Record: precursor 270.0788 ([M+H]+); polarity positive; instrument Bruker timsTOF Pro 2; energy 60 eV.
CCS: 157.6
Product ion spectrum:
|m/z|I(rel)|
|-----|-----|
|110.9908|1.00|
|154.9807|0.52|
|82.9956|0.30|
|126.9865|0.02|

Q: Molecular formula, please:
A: C12H15NO4S
Q: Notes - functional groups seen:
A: carboxylic acid, amide, thiophene
Q: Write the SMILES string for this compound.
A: CN(CC1CCOC1)C(=O)c1ccc(C(=O)O)s1
